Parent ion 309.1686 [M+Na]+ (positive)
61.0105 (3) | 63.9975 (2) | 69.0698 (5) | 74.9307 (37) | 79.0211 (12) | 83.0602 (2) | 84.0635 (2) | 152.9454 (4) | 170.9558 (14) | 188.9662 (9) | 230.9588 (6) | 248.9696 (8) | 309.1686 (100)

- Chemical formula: C16H22N4O
- Annotated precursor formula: C16H22N4NaO+
- Tentative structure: CCC(C)(C)c1ccc(C(=O)Nc2nc(C)n(C)n2)cc1
- Instrument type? Orbitrap ID-X
- Which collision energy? NCE 20/45/60 merged
